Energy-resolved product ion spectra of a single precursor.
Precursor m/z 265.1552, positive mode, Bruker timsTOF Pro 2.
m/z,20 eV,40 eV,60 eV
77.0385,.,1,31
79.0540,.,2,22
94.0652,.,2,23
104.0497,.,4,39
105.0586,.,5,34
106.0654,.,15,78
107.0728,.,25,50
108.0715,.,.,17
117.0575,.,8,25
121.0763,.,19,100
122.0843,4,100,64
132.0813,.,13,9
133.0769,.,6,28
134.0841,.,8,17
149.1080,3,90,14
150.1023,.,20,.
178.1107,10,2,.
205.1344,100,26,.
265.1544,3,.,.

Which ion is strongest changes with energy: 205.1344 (C12H17N2O+) at the low end, 121.0763 (C7H9N2+) at the high end.
Q: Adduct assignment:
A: [M+H]+
Q: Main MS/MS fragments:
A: 205.1344 C12H17N2O+, 178.1107 C10H14N2O+, 149.1080 C9H13N2+, 134.0841 C8H10N2+, 133.0769 C8H9N2+, 132.0813 C9H10N+, 122.0843 C7H10N2+, 121.0763 C7H9N2+
Q: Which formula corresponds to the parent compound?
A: C14H20N2O3
Q: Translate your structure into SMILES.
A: CCC(=O)Nc1cccc(NC(C)C(=O)OC)c1C
